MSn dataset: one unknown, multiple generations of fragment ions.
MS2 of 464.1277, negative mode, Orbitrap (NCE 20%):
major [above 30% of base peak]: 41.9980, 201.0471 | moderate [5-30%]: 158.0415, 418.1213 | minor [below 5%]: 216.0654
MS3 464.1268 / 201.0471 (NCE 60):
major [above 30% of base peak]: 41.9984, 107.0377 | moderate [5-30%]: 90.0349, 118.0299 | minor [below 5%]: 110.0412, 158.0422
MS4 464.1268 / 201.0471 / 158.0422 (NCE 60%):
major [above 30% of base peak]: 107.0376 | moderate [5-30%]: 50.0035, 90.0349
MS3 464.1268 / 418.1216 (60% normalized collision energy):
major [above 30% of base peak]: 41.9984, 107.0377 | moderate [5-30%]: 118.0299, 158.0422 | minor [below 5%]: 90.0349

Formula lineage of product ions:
C21H20F2N3O7-, minus C10H14FNO6 gives C11H6FN2O-, minus CHNO gives C10H5FN-
C21H20F2N3O7-, minus CH2O2 gives C20H18F2N3O5-
Adduct: [M+HCOO]-
Formula: C20H19F2N3O5
Smiles: O=C(Nc1ccc(OC(F)F)cc1)NC1CC(=O)N(c2ccc3c(c2)OCCO3)C1
